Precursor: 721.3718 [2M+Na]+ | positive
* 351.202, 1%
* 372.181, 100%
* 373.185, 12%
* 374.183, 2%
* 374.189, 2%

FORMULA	C17H24FN5O2
PRECURSOR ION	C34H48F2N10NaO4+
INSTRUMENT	Bruker timsTOF Pro 2
COLLISION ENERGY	20 eV
CCS	259.1
